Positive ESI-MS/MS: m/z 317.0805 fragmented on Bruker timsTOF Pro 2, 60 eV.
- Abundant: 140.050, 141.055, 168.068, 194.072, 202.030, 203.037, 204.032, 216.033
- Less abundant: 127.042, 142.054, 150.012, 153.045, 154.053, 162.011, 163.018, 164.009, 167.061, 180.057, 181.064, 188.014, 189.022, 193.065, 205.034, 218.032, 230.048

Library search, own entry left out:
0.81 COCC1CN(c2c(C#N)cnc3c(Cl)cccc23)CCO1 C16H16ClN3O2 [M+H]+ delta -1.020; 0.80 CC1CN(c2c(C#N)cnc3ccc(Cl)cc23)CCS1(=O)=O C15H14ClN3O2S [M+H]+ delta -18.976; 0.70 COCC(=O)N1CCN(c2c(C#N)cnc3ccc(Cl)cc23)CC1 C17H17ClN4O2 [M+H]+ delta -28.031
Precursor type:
[M+H]+
Based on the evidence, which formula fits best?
C15H13ClN4O2
What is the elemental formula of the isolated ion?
C15H14ClN4O2+
Major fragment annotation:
216.033 C11H7ClN3+, 203.037 C11H8ClN2+, 168.068 C11H8N2+
Rings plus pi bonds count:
11
Structure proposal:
N#Cc1cnc2ccc(Cl)cc2c1N1CCOC(C(N)=O)C1
